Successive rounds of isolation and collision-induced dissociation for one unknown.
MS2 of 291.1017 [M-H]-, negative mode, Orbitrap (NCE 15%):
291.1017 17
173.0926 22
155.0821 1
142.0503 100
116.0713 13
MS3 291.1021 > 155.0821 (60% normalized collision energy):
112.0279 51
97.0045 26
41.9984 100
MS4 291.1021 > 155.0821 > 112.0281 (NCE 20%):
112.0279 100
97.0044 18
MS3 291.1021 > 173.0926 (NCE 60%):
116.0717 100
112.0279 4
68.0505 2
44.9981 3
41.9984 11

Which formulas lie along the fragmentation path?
C11H19N2O5S- -(C4H8O3S)-> C7H11N2O2- -(C3H7)-> C4H4N2O2-
C11H19N2O5S- -(C4H6O2S)-> C7H13N2O3-
Formula: C11H20N2O5S
Smiles: CC(C)C(NC(=O)N(C)C1CCS(=O)(=O)C1)C(=O)O
